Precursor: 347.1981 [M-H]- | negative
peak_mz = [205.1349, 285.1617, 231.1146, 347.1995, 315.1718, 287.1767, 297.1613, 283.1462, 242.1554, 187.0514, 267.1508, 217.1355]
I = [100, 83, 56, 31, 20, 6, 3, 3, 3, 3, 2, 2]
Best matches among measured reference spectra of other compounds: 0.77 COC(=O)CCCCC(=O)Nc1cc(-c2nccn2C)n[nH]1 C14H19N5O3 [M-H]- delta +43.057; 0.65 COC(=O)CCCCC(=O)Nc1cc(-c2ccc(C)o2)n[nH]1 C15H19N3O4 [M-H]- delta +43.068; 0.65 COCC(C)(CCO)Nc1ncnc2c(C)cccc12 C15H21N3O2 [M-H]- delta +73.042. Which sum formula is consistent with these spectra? C19H28N2O4. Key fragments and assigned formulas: 315.1718 C18H23N2O3-; 297.1613 C18H21N2O2-; 287.1767 C17H23N2O2-; 285.1617 C17H21N2O2-; 283.1462 C17H19N2O2-; 231.1146 C13H15N2O2-; 205.1349 C12H17N2O-. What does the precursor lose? CH4O (methanol) to 315.1718. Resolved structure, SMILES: O=C(Nc1cc(NC(=O)C(C)(C)C)ccc1C)C1(OC)CCOCC1. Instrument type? Bruker timsTOF Pro 2. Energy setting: 40 eV. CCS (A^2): 196.8.
